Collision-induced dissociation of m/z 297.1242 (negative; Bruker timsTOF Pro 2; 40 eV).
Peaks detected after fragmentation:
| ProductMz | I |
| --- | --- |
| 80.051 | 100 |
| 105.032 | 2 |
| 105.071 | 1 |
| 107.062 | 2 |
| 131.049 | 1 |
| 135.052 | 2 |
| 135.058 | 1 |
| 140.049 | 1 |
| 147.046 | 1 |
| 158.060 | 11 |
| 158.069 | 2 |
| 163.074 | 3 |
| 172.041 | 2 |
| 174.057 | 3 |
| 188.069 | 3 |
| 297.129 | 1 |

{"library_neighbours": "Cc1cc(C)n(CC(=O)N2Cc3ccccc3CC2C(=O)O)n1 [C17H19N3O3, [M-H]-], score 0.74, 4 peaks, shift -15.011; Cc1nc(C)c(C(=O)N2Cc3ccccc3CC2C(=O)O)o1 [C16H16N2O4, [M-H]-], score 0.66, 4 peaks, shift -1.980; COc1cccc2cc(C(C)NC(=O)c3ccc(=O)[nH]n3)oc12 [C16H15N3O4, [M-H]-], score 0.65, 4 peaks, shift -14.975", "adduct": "[M-H]-", "formula": "C17H18N2O3", "groups": "ester, amide, methoxy, benzene ring", "smiles": "COC(=O)c1cccc2c1CCN(C(=O)c1c[nH]cc1C)C2"}
